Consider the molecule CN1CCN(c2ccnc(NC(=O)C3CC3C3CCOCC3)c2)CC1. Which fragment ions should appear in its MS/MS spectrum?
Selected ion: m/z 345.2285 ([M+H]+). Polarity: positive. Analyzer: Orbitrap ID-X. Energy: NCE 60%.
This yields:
>30%: 193.1447 [C10H17N4+] | 5-30%: 219.1241 [C11H15N4O+] 194.1287 176.1182 [C10H14N3+] 148.0868 [C8H10N3+] 136.0994 [C8H12N2+] 136.0869 [C7H10N3+] 135.0916 [C8H11N2+] 133.0759 [C8H9N2+] 109.0647 [C7H9O+] 97.0759 [C5H9N2+] 95.0603 [C5H7N2+] 79.0541 [C6H7+] 70.0650 [C4H8N+] 58.0651 [C3H8N+] 55.0178 [C3H3O+]
